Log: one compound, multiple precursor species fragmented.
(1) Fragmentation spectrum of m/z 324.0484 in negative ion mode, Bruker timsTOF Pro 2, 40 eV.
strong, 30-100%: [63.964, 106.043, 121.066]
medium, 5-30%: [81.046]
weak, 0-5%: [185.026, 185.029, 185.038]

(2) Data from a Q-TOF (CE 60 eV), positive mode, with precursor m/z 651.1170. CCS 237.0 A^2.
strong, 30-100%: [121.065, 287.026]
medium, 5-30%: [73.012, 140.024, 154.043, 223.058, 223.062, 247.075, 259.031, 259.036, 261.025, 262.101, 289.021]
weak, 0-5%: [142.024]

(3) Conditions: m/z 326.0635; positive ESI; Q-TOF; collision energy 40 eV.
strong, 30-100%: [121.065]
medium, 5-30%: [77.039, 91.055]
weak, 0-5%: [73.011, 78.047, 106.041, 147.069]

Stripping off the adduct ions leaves 325.0557 from 324.0484 as [M-H]-; 325.0549 from 651.1170 as [2M+H]+; 325.0562 from 326.0635 as [M+H]+.
{"formula": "C13H15N3O3S2", "fragments": "from the [2M+H]+ precursor, 121.065 C8H9O+", "name": "5-[(3-methoxyphenyl)methanesulfonyl]-N-(prop-2-en-1-yl)-1,3,4-thiadiazol-2-amine", "smiles": "C=CCNc1nnc(S(=O)(=O)Cc2cccc(OC)c2)s1"}
